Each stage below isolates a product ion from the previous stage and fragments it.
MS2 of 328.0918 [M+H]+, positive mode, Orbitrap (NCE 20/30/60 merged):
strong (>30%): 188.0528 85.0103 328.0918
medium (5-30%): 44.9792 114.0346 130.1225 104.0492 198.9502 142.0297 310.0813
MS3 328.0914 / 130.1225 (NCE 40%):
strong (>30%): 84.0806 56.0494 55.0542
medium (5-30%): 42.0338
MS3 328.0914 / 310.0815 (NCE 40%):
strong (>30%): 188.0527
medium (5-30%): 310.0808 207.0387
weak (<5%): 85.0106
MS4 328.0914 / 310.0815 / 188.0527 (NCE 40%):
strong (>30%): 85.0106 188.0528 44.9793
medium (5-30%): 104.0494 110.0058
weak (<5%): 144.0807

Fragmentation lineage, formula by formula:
C17H15FN3OS+, minus H2O gives C17H13FN3S+, minus C6H3FN2 gives C11H10NS+
FORMULA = C17H14FN3OS
SMILES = O=C(NCCc1csc(-c2ccccc2)n1)c1ccc(F)cn1
